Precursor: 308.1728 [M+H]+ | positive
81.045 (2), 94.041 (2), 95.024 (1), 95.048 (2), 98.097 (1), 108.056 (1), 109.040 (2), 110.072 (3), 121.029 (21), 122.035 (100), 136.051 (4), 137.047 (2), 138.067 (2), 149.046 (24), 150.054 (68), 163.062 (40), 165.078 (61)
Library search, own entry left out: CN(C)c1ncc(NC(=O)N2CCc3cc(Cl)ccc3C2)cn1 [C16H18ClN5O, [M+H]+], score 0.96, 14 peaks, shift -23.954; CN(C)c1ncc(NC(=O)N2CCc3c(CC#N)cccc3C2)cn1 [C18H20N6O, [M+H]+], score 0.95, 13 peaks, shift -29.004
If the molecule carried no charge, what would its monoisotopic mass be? 307.1644
Deduce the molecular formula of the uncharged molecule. C14H21N5O3
Write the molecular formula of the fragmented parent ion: C14H22N5O3+
Peak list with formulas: 165.078 C7H9N4O+; 163.062 C7H7N4O+; 150.054 C8H8NO2+; 149.046 C6H5N4O+; 122.035 C5H4N3O+
Substructure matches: carboxylic acid, urea, piperidine, pyrimidine
SMILES: C1C(C(=O)O)CC(C)CN1C(=O)Nc1cnc(N(C)C)nc1
Putative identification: 1-{[2-(dimethylamino)pyrimidin-5-yl]carbamoyl}-5-methylpiperidine-3-carboxylic acid
Instrument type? Bruker timsTOF Pro 2
Which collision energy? 60 eV
CCS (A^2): 175.1
